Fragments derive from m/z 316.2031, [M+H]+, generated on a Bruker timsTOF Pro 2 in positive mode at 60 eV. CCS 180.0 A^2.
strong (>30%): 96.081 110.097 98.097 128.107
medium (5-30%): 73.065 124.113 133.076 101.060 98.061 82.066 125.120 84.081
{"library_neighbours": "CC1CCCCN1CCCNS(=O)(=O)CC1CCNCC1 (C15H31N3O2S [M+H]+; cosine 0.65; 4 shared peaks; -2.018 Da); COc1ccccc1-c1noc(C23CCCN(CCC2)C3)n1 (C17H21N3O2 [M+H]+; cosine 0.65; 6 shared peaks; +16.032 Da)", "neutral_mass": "315.1947", "formula": "C18H25N3O2", "smiles": "COC(=O)C(C)CN1CCC(n2c(C)nc3ccccc32)CC1"}
